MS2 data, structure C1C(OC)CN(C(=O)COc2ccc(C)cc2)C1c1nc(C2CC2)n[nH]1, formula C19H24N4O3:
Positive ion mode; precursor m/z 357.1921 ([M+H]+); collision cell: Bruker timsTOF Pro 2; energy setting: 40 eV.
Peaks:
86.061;14[C4H8NO+] 91.055;35[C7H7+] 93.071;19[C7H9+] 110.072;22[C5H8N3+] 121.065;68[C8H9O+] 123.080;23[C8H11O+] 136.088;30[C7H10N3+] 160.087;100[C9H10N3+] 177.115;40[C9H13N4+] 189.114;18[C10H13N4+] 249.136;29[C12H17N4O2+]
Collision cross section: 183.7
